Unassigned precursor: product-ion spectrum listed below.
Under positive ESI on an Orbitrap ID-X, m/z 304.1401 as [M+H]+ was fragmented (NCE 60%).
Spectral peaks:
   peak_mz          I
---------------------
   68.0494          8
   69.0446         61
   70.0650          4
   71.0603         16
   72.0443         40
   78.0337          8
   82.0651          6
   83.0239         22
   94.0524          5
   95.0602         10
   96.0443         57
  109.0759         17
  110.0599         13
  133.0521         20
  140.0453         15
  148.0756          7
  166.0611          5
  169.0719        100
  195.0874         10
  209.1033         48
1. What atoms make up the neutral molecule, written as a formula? C14H17N5O3
2. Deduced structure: COc1nc(OC)nc(N2CC(COc3cccnc3)C2)n1
